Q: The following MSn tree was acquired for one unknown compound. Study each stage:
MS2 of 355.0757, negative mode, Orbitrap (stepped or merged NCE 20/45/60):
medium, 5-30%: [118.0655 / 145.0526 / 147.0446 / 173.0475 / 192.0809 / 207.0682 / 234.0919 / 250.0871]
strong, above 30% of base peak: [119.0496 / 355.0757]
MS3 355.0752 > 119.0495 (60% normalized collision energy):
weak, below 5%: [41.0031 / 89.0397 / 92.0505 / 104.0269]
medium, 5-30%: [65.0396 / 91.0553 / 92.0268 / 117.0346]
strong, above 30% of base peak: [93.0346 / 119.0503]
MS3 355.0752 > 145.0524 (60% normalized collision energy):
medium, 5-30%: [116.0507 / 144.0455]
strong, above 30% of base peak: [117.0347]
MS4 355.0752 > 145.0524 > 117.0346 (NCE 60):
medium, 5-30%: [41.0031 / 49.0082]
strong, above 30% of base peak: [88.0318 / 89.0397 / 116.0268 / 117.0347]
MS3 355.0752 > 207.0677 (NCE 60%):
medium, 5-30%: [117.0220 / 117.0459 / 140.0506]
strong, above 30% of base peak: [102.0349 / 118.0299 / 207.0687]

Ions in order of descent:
C18H15N2O4S- -(C9H8NO3S)-> C9H7NO- -(CH2N)-> C8H5O-
Fragmented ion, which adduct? [M-H]-
Provide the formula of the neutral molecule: C18H16N2O4S
Annotation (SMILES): CC(=O)NS(=O)(=O)c1ccc(-c2c(-c3ccccc3)noc2C)cc1
